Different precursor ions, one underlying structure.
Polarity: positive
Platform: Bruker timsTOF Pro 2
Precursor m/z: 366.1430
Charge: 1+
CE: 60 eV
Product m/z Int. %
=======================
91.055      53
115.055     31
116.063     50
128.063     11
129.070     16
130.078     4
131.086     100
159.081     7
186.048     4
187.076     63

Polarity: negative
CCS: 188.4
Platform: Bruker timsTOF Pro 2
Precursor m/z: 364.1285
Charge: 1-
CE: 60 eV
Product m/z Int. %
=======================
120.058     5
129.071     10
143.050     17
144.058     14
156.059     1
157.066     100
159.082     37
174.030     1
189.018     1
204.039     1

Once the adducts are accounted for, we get 365.1357 from 366.1430 as [M+H]+, 365.1358 from 364.1285 as [M-H]-.
1. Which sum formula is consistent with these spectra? C18H18F3N3O2
2. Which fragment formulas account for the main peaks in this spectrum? from the [M+H]+ precursor, 187.076 C12H11O2+, 129.070 C10H9+
3. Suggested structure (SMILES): Cc1c(C(F)(F)F)nn(C)c1NC(=O)c1oc2c(C)ccc(C)c2c1C
4. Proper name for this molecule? N-[1,4-dimethyl-3-(trifluoromethyl)-1H-pyrazol-5-yl]-3,4,7-trimethyl-1-benzofuran-2-carboxamide
